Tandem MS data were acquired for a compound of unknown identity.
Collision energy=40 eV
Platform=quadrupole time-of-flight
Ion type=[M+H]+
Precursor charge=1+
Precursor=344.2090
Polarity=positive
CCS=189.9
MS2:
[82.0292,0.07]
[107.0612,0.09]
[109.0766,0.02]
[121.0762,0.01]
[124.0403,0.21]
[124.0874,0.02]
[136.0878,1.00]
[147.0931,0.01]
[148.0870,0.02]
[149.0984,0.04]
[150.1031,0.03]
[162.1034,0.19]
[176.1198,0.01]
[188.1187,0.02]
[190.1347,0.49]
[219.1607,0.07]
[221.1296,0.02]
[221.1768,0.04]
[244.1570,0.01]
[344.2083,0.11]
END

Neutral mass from [M+H]+: 344.2090 - 1.0073 = 343.2017 Da.
formula_candidates=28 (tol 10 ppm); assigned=C18H25N5O2; error=+2.6 ppm; rdbe=9
Fragment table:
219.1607 C12H19N4+, loss of C6H7NO2
190.1347 C11H16N3+, loss of C7H10N2O2
162.1034 C9H12N3+, loss of C9H14N2O2
136.0878 C7H10N3+, loss of C11H16N2O2
124.0403 C6H6NO2+, loss of C12H20N4
107.0612 C6H7N2+, loss of C12H19N3O2
82.0292 C4H4NO+, loss of C14H22N4O
The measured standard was N-[1-(2,6-dimethylpyrimidin-4-yl)piperidin-4-yl]-N,3,5-trimethyl-1,2-oxazole-4-carboxamide (C18H25N5O2), SMILES C1CN(c2cc(C)nc(C)n2)CCC1N(C)C(=O)c1c(C)noc1C.
